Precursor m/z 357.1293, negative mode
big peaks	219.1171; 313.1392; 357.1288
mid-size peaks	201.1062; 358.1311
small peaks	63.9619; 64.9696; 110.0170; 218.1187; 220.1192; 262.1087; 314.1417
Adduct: [M-H]-
Candidate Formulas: C16H23FN2O4S (+0.9 ppm), C9H20F6N6S (-2.4 ppm), C14H20F2N6OS (-6.0 ppm), C14H29Cl2N2O2P (+6.2 ppm); 88 CHNOPSFCl formulas within 10 ppm
Formula: C16H23FN2O4S
Smiles: CC1(C)CCCN(CCNS(=O)(=O)c2cc(F)cc(C(=O)O)c2)C1
Name: 3-{[2-(3,3-dimethylpiperidin-1-yl)ethyl]sulfamoyl}-5-fluorobenzoic acid
Instrument: Bruker timsTOF Pro 2
Collision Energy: stepped 20/40/60 eV
Ccs: 190.5
